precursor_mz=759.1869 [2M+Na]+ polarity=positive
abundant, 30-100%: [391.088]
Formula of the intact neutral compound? C17H15F3N2O4. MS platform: Bruker timsTOF Pro 2. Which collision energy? 20 eV. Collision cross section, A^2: 255.1.
